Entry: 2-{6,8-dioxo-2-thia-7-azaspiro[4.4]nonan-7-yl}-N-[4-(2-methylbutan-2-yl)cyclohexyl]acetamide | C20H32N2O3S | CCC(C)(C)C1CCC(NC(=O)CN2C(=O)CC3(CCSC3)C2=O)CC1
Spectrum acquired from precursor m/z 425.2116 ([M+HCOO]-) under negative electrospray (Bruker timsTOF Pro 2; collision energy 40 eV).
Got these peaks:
84.0098 26
138.0553 48
184.0430 88
333.2193 999
334.2323 34
351.1767 58
CCS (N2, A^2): 208.6
